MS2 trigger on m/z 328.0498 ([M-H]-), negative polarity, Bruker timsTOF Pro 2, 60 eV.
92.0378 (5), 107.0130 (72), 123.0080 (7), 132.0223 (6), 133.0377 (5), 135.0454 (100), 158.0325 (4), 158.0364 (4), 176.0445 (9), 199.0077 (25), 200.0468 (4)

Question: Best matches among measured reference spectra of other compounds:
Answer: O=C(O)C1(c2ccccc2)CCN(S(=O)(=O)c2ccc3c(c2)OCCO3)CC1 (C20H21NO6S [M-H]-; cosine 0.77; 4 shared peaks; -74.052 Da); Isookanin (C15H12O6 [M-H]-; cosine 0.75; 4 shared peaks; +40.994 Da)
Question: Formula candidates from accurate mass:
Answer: C13H15NO7S (+0.5 ppm), C14H11N5O3S (-3.6 ppm), C14H16FNO3S2 (+4.6 ppm), C15H9F2N5S (+7.3 ppm), C10H19NO7S2 (-9.8 ppm); 82 CHNOPSFCl formulas within 10 ppm
Question: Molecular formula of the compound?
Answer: C13H15NO7S
Question: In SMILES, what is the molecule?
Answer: O=C(O)C1CC(O)CN1S(=O)(=O)c1ccc2c(c1)OCCO2
